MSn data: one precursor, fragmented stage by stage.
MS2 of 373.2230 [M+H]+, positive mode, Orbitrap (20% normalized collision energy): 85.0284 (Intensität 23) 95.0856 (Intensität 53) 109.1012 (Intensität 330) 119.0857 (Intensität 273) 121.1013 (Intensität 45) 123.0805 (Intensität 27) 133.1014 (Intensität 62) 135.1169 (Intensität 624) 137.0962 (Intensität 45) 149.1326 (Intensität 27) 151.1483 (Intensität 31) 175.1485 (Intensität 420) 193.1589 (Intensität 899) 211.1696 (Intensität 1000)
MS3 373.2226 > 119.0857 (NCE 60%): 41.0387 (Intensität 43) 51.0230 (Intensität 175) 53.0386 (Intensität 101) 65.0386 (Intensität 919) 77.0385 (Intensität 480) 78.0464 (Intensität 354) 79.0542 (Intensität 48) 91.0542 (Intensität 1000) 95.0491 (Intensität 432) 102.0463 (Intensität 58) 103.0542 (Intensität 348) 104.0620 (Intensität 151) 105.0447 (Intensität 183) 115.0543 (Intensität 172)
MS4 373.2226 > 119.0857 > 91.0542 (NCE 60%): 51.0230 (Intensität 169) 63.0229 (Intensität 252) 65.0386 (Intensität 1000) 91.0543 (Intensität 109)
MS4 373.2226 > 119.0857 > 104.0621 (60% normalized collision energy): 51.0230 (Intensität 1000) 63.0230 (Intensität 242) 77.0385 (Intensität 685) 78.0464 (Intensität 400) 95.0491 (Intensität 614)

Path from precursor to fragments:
C19H33O7+ -(C10H22O7)-> C9H11+ -(C2H4)-> C7H7+
C19H33O7+ -(C10H22O7)-> C9H11+ -(CH3)-> C8H8+
- Which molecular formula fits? C19H32O7
- Can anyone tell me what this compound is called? 3,5,5-Trimethyl-4-[3-(beta-D-glucopyranosyloxy)butyl]-2-cyclohexene-1-one
- Propose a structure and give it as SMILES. CC1=CC(=O)CC(C)(C)C1CCC(C)OC1OC(CO)C(O)C(O)C1O
- Reported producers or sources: Epimedium sagittatum, Epimedium grandiflorum
